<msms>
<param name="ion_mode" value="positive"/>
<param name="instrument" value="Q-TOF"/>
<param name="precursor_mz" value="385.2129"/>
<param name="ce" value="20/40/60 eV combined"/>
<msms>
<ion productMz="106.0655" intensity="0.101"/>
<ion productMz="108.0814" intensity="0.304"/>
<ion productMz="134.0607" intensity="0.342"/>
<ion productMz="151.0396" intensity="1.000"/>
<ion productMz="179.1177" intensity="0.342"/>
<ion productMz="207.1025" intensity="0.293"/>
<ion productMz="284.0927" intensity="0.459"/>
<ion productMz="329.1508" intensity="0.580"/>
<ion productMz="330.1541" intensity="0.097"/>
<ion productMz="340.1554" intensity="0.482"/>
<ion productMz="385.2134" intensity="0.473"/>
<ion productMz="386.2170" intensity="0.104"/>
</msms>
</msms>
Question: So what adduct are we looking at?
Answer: [M+H]+
Question: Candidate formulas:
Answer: C22H28N2O4 (+1.9 ppm), C20H33O5P (-2.4 ppm), C14H29FN4O7 (+9.4 ppm); 65 CHNOPSFCl formulas within 10 ppm
Question: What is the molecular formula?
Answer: C22H28N2O4
Question: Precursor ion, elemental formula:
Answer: C22H29N2O4+
Question: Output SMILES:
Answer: CCNC(=O)c1ccc(C)c(NC(=O)c2ccc(OC)cc2OCC(C)C)c1
